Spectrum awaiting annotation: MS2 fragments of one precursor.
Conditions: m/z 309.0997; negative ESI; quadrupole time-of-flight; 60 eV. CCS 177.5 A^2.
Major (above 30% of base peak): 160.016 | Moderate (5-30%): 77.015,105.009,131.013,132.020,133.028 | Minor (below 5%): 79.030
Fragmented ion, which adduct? [M-H]-. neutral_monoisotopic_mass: 310.1066. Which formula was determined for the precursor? C16H13N4O3-. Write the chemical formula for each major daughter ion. 160.016 C7H2N3O2-, 132.020 C6H2N3O-. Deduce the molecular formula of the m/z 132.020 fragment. C6H2N3O-. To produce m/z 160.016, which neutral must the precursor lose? C9H11NO. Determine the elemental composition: C16H14N4O3. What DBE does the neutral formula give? 12. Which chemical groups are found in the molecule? amide; benzene ring; pyridine. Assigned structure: Cc1noc2ncc(NC(=O)CNC(=O)c3ccccc3)cc12.
